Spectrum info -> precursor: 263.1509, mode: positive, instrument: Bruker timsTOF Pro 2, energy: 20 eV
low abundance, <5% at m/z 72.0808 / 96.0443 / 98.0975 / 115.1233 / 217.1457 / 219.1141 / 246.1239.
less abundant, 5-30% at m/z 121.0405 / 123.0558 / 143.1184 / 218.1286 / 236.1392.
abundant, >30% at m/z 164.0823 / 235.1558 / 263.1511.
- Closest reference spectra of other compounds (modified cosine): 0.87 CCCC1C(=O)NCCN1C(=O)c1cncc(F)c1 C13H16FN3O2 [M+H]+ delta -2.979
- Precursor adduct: [M+H]+
- Molecular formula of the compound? C13H18N4O2
- Give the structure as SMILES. CCCC1C(=O)NCCN1C(=O)c1cncnc1C
